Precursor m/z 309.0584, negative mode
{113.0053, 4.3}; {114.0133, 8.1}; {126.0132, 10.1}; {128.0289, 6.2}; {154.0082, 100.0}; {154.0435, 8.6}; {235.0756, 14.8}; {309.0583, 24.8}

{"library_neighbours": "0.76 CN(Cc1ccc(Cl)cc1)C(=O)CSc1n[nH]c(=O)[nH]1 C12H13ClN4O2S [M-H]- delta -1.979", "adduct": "[M-H]-", "formula": "C13H15ClN4OS", "precursor_ion": "C13H14ClN4OS-", "fragments": "154.0435 C8H9ClN-; 154.0082 C5H4N3OS-; 128.0289 C4H6N3S-; 126.0132 C4H4N3S-; 114.0133 C3H4N3S-", "rdbe": "8", "groups": "amide; thioether; benzene ring; aryl chloride", "smiles": "Cc1cc(C)c(NC(=O)CSc2nnc(C)[nH]2)c(Cl)c1", "instrument": "Bruker timsTOF Pro 2", "collision_energy": "20 eV", "ccs": "172.3"}
